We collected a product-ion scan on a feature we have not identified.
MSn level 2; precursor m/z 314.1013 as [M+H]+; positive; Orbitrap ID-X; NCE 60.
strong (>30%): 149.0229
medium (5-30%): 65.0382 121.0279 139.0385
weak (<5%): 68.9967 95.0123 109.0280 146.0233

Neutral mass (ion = [M+H]+): 314.1013 - 1.0073 = 313.0940 Da.
5 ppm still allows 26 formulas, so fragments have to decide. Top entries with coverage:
C11H16N5O4P +0.1 ppm, 100%
C12H16ClN5O3 -0.5 ppm, 100%
C10H12FN7O4 +1.7 ppm, 100%
C17H15NO5 -3.2 ppm, 100%
Equal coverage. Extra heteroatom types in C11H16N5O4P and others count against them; C17H15NO5 stands (-3.2 ppm, RDBE 11).
Main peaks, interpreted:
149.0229 C8H5O3+, loss of C9H11NO2
121.0279 C7H5O2+, loss of C10H11NO3
109.0280 C6H5O2+, loss of C11H11NO3
65.0382 C5H5+, loss of C12H11NO5
Cleaved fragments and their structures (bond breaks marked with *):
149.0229 *C(=O)c1ccc2c(c1)OCO2
121.0279 *c1ccc2c(c1)OCO2
So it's CCOC(=O)c1ccccc1NC(=O)c1ccc2c(c1)OCO2, which fits C17H15NO5.
